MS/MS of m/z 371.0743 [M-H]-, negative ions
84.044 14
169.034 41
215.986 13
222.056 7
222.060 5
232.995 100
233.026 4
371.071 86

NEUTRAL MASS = 372.0814
CANDIDATE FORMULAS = C15H20N2O5S2 (+0.6 ppm), C11H16F3N4O5P (+1.4 ppm), C8H21Cl2F2N6O2P (+1.9 ppm), C17H22Cl2N2OS (-3.8 ppm), C17H16ClF3N2O2 (-9.8 ppm); 159 CHNOPSFCl formulas within 10 ppm
FORMULA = C15H20N2O5S2
FRAGMENTS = 232.995 C8H9O4S2-, 169.034 C8H9O2S-, 84.044 C4H6NO-
SMILES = CS(=O)(=O)c1ccc(C)c(S(=O)(=O)N2CCN(C(=O)C3CC3)C2)c1
INSTRUMENT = Bruker timsTOF Pro 2
COLLISION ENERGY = 20 eV
CCS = 186.1
